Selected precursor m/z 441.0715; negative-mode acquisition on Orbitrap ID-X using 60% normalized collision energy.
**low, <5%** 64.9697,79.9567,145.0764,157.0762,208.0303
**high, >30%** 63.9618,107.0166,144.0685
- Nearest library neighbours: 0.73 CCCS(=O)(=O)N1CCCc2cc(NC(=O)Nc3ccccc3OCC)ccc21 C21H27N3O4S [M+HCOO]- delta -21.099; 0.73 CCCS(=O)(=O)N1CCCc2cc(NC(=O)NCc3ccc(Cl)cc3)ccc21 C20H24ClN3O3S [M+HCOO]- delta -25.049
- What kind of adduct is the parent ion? [M-H]-
- Formula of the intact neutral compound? C19H23ClN2O4S2
- Write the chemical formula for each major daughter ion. 107.0166 C3H7O2S-, 64.9697 HO2S-, 63.9618 O2S-
- Functional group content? aniline nitrogen, sulfonamide, benzene ring, aryl chloride
- Top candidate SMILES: C1CCN(S(=O)(=O)CCC)c2ccc(NS(=O)(=O)Cc3ccccc3Cl)cc21
